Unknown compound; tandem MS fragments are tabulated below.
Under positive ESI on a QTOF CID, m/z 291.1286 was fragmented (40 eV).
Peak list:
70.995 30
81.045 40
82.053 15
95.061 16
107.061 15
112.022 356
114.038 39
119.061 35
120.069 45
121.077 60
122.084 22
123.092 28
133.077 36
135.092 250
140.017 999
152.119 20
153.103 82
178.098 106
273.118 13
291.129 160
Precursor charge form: [M+H]+
Molecular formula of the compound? C14H18N4OS
SMILES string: Cc1nc(C)c(C(=O)NCC2CCc3nccn3C2)s1
